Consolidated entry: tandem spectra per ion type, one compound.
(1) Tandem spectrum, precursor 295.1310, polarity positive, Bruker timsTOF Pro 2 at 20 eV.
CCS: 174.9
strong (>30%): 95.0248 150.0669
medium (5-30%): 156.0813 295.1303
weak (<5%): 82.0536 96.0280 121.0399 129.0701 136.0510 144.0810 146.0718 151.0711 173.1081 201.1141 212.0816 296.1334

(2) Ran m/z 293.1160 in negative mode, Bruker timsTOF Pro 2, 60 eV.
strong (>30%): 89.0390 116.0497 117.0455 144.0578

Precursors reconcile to 294.1237 from 295.1310 as [M+H]+, 294.1233 from 293.1160 as [M-H]-.
- Which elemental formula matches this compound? C15H14N6O
- Key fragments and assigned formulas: from the [M-H]- precursor, 144.0578 C8H6N3-
- Resolved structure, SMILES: c1(-c2ccccc2)cn(C2CN(C(=O)c3cc[nH]n3)C2)nn1
